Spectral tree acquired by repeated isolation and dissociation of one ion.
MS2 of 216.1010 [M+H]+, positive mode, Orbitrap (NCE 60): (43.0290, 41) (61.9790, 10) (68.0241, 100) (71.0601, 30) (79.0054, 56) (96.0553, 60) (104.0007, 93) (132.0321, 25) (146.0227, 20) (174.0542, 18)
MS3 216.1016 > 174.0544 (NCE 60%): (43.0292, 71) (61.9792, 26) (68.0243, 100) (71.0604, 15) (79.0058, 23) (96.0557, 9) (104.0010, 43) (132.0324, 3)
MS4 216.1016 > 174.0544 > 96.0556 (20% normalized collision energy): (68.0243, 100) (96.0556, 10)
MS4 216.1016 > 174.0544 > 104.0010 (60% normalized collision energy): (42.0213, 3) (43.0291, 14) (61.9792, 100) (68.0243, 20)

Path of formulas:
C8H15ClN5+ -(C3H6)-> C5H9ClN5+
Provide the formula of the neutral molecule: C8H14ClN5
What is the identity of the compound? atrazine
Molecular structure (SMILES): CCNc1nc(Cl)nc(NC(C)C)n1
